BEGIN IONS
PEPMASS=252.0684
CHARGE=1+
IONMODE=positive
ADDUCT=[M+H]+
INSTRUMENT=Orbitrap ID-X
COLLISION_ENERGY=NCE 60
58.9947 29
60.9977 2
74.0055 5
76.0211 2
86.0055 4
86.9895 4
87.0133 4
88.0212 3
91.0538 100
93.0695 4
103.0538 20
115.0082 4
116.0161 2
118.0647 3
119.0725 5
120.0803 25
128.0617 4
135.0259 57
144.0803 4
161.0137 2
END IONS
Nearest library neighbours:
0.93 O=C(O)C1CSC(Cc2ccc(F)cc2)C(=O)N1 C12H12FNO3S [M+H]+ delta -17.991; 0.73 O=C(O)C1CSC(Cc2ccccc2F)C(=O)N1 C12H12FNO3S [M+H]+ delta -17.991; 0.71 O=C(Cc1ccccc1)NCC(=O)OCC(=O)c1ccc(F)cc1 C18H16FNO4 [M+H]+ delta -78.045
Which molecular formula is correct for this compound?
C12H13NO3S
Going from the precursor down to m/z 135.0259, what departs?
C4H7NO3
Indicative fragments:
91.0538 = benzyl/tropylium
Structure, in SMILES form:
O=C(O)C1CSC(Cc2ccccc2)C(=O)N1
